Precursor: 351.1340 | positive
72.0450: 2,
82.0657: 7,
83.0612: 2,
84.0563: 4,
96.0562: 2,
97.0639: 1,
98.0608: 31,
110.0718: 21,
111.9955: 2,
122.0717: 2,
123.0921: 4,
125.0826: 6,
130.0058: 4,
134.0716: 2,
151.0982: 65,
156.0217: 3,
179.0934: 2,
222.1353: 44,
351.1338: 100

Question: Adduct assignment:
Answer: [M+H]+
Question: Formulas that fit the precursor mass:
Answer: C15H19ClN6O2 (+2.6 ppm), C14H19N6O3P (+3.1 ppm), C21H19FN2S (+4.1 ppm), C12H22F4N2O3S (-5.7 ppm), C13H23FN4O2S2 (+5.9 ppm); 87 CHNOPSFCl formulas within 10 ppm
Question: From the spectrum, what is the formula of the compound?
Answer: C15H19ClN6O2
Question: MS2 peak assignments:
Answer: 222.1353 C10H16N5O+, 151.0982 C7H11N4+, 110.0718 C5H8N3+, 98.0608 C5H8NO+, 82.0657 C5H8N+
Question: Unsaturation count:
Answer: 9
Question: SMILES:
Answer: Cc1nnc2n1CC(C(=O)NCCOc1ncccc1Cl)N(C)C2
Question: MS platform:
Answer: Bruker timsTOF Pro 2
Question: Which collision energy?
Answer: stepped 20/40/60 eV
Question: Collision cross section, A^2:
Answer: 174.7
